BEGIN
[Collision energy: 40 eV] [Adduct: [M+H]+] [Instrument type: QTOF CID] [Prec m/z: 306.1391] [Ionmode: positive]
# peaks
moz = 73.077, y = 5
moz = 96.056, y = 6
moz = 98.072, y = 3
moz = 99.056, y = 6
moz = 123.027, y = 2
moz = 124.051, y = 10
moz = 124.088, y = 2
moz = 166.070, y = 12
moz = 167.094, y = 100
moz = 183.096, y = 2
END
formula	C14H19N5OS
precursor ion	C14H20N5OS+
fragments	167.094 C7H11N4O+; 166.070 C9H12NS+; 124.051 C5H6N3O+; 99.056 C4H7N2O+; 96.056 C4H6N3+
rdbe	8
smiles	C(CNC(=O)Nc1cnn(C)c1)N1CCc2sccc2C1
